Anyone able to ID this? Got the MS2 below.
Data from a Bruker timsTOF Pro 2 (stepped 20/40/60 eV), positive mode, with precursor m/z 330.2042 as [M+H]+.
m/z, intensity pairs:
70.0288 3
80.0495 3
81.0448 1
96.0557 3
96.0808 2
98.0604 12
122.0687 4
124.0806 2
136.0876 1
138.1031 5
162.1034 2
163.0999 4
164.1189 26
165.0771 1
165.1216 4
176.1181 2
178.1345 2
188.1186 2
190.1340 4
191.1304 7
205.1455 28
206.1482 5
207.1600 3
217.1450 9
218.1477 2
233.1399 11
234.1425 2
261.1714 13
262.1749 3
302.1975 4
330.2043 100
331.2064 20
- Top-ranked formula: C16H23N7O
- What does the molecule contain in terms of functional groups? amide
- Candidate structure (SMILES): CC1c2nnc(C3CCCC3)n2CCN1C(=O)CCn1ccnn1
